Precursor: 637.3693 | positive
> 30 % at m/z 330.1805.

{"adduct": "[2M+Na]+", "neutral_mass": "307.1896", "formula": "C16H25N3O3", "precursor_ion": "C32H50N6NaO6+", "instrument": "Bruker timsTOF Pro 2", "collision_energy": "stepped 20/40/60 eV", "ccs": "254.8"}
